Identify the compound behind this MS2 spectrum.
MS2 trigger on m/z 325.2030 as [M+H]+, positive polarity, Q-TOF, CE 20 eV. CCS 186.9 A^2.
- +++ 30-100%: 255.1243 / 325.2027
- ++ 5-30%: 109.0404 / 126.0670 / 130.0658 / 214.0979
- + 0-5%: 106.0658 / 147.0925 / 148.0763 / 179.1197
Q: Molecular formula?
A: C19H24N4O
Q: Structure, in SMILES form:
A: CCC(CC)n1ncc(C(=O)NC(CC#N)c2ccccc2)c1C
